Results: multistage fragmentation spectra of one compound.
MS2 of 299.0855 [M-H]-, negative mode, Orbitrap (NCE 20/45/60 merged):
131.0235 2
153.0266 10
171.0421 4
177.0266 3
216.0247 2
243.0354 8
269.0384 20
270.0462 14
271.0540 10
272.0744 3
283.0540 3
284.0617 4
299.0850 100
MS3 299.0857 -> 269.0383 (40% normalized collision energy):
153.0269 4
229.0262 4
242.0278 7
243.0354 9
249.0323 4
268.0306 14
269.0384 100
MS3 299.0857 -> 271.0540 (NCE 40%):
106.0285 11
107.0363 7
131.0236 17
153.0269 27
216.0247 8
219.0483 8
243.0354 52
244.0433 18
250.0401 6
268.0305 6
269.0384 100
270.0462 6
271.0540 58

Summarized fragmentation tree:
C14H9F2N6- -(C2H6)-> C12H3F2N6-
C14H9F2N6- -(C2H4)-> C12H5F2N6-
From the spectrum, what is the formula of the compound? C14H10F2N6. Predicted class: Organoheterocyclic compounds > Imidazopyrimidines > Purines and purine derivatives. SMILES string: C(#N)c1nc(Nc2cc(F)cc(F)c2)c2ncn(CC)c2n1. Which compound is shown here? Cruzain-IN-1.
